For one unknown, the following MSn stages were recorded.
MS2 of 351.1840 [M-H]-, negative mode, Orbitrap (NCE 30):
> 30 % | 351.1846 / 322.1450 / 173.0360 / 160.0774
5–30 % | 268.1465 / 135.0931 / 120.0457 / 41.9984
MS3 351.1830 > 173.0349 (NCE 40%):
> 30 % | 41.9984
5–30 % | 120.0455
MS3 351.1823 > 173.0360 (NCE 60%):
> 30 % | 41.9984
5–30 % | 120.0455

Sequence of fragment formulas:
C20H23N4O2- -(C11H18N2)-> C9H5N2O2-
C20H23N4O2- -(C11H18N2)-> C9H5N2O2-
FORMULA: C20H24N4O2
SMILES: n1c2c(c(CNC(=O)c3cccc(C(=O)NC4CC4)c3)n1C)CCCC2
